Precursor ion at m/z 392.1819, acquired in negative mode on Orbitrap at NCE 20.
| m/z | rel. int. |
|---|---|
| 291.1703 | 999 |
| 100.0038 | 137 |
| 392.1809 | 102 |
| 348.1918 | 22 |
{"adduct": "[M-H]-", "formula": "C19H27N3O6", "fragments": "291.1703 C16H23N2O3-, 100.0038 C3H2NO3-", "class": "Organic acids and derivatives > Carboxylic acids and derivatives > Amino acids, peptides, and analogues", "groups": "carboxylic acid, amide, imide, urea", "smiles": "O=C(O)CNC(=O)C1C(=O)N(C2CCCCC2)C(=O)N(C2CCCCC2)C1=O", "name": "Daprodustat"}
